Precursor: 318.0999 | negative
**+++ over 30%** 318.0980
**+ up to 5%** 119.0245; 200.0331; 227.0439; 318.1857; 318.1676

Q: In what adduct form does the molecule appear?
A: [M-H]-
Q: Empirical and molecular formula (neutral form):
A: C17H13N5O2
Q: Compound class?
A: Ethers
Q: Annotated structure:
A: O=c1nc(Oc2cnn(Cc3ccccc3)c2)[nH]c2cnccc12
Q: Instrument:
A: Orbitrap ID-X
Q: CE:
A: NCE 20
